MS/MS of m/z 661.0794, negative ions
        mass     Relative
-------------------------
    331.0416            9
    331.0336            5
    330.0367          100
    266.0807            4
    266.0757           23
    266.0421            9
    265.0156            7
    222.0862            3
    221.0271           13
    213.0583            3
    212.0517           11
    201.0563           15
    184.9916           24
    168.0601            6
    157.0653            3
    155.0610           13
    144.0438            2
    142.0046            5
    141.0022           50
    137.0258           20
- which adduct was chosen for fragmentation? [2M-H]-
- Top-ranked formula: C12H11F2N3O4S
- Annotate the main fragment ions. 330.0367 C12H10F2N3O4S-, 184.9916 C7H5O4S-
- Propose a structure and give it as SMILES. OC(=O)c1ccc(S(=O)(=O)Nc2cnn(CC(F)F)c2)cc1
- Annotated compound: 4-{[1-(2,2-difluoroethyl)-1H-pyrazol-4-yl]sulfamoyl}benzoic acid
- Instrument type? Bruker timsTOF Pro 2
- Collision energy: 60 eV
- Collision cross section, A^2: 227.6
